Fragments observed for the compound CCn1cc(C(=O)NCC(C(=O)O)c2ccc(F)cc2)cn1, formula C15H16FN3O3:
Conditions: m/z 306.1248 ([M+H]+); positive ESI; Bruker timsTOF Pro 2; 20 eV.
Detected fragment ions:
- +++ [>30%]: 123.0563
- ++ [5-30%]: 141.0662 288.1137
- + [<5%]: 95.0248 152.0822 260.1198 306.1268
